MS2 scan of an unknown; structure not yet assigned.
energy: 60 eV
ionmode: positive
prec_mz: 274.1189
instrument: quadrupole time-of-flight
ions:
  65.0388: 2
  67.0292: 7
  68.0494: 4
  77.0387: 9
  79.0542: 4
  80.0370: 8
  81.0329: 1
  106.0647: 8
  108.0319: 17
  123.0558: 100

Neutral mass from [M+H]+: 274.1189 - 1.0073 = 273.1116 Da.
Elemental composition C14H15N3O3 (+1.0 ppm, RDBE 9), picked from 26 formulas within 10 ppm.
Main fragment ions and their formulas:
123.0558 C6H7N2O+, loss of C8H9NO2
108.0319 C5H4N2O+, loss of C9H12NO2
106.0647 C7H8N+, loss of C7H8N2O3
80.0370 C4H4N2+, loss of C10H12NO3
79.0542 C6H7+, loss of C8H9N3O3
77.0387 C6H5+, loss of C8H11N3O3; phenyl
67.0292 C3H3N2+, loss of C11H13NO3
Compound: CCc1cc(C(=O)Nc2ccc(C)c(C(=O)O)c2)n[nH]1; Formula: C14H15N3O3
